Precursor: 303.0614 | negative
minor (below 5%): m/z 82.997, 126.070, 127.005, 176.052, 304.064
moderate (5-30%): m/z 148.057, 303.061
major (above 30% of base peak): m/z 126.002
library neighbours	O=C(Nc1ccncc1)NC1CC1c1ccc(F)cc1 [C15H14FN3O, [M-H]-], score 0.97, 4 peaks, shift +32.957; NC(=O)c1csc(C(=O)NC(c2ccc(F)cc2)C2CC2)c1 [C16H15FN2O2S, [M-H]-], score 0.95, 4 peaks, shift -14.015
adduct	[M-H]-
candidate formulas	C15H13FN2O2S (+1.6 ppm), C12H14F2N2O3S (-2.1 ppm), C10H8F4N6O (-2.9 ppm), C12H11F3N2O4 (+5.2 ppm); 64 CHNOPSFCl formulas within 10 ppm
formula	C15H13FN2O2S
groups	amide; benzene ring; thiophene; aryl fluoride
smiles	C1Cc2ccc(F)cc2C1NC(=O)c1cc(C(N)=O)cs1
instrument	Bruker timsTOF Pro 2
collision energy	20 eV
ccs	172.7
